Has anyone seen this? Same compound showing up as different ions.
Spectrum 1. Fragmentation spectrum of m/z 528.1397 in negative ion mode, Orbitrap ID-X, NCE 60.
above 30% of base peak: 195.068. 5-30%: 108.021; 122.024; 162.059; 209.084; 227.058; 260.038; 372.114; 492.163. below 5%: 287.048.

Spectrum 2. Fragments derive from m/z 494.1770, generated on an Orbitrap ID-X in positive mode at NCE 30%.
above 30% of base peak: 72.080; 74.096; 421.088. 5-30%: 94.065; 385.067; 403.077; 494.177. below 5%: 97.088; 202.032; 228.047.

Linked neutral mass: 493.1703 from 528.1397 as [M+Cl]-; 493.1697 from 494.1770 as [M+H]+
FORMULA	C23H31N3O5S2
FRAGMENTS	from the [M+H]+ precursor, 421.088 C19H21N2O5S2+, 403.077 C19H19N2O4S2+, 94.065 C6H8N+, 74.096 C4H12N+, 72.080 C4H10N+
SMILES	CCN(CC)S(=O)(=O)c1ccc(NC(=O)c2cccc(S(=O)(=O)N3CCC(C)CC3)c2)cc1
